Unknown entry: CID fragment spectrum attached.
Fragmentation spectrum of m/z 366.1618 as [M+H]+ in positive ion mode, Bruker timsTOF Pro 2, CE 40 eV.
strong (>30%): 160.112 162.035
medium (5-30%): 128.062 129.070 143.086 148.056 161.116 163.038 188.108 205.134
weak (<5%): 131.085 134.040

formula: C21H20FN3O2
groups: amide, benzene ring, indole, piperidine, aryl fluoride
smiles: NC(=O)C1(c2ccccc2)CCN(C(=O)c2cc3cc(F)ccc3[nH]2)CC1
